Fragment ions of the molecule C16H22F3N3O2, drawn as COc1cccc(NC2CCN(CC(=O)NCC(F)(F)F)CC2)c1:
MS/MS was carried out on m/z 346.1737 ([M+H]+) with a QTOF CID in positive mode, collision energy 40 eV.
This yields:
strong (>30%): 96.0816 169.0593
medium (5-30%): 84.0812 112.0377 124.0768 134.0611 141.0640 162.0924 223.1053
weak (<5%): 83.0735
Ion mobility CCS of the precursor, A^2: 178.7
